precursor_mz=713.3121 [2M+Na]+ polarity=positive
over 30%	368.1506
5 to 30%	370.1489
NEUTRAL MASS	345.1610
FORMULA	C16H27NO5S
FRAGMENTS	368.1506 C16H27NNaO5S+
RDBE	4
INSTRUMENT	Bruker timsTOF Pro 2
COLLISION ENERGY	20/40/60 eV combined
CCS	268.2
